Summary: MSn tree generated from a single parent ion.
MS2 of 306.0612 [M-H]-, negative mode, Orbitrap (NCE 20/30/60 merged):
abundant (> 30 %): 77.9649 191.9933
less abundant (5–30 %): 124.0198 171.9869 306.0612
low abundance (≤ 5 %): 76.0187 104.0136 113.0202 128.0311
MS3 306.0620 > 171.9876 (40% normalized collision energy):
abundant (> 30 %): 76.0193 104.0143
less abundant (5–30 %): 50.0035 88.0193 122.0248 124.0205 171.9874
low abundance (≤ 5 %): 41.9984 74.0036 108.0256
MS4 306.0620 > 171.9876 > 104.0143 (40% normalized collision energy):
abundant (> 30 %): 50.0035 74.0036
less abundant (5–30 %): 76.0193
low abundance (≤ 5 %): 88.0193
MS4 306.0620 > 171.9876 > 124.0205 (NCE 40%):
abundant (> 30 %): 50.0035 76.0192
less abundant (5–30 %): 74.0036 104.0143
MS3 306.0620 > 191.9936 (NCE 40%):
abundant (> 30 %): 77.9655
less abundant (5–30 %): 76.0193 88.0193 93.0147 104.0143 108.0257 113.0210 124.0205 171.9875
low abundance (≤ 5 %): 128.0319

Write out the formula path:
C12H14F2NO4S- -(C6H11FO2)-> C6H3FNO2S- -(OS)-> C6H3FNO-
C12H14F2NO4S- -(C6H10O2)-> C6H4F2NO2S-
Formula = C12H15F2NO4S
Smiles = CCC(C)(CNS(=O)(=O)c1ccc(F)cc1F)C(=O)O
